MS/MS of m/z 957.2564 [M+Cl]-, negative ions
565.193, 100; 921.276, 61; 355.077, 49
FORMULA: C46H47ClN8O9S
FRAGMENTS: 921.276 C46H46ClN8O9S-
SMILES: Cc1sc2c(c1C)C(c1ccc(Cl)cc1)=NC(CC(=O)Nc1ccc(OCCOCCOCCOCCNc3cccc4c3C(=O)N(C3CCC(=O)NC3=O)C4=O)cc1)c1nnc(C)n1-2
INSTRUMENT: Orbitrap ID-X
COLLISION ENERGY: NCE 20%
